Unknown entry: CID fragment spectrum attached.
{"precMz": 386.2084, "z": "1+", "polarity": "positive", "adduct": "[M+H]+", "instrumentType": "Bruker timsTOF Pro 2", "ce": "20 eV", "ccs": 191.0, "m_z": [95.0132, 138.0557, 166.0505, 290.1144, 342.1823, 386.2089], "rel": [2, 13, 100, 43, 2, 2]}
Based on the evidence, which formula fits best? C21H27N3O4
Which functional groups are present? amide; pyridine; furan
Connectivity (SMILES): C1CC(C)CCC1Oc1cc(CNC(=O)CN(C)C(=O)c2ccco2)ccn1
